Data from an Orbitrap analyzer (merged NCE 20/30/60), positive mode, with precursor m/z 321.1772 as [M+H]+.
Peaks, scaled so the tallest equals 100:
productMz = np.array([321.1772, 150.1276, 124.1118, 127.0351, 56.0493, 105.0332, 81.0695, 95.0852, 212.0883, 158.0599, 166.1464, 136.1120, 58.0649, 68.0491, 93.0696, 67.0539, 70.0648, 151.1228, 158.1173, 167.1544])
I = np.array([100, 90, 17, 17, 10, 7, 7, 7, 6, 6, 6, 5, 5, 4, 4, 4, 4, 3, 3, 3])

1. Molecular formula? C18H22F2N2O
2. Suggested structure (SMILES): O=C(Cc1ccc(F)cc1F)N1CC(N2CC3CCCC3C2)C1
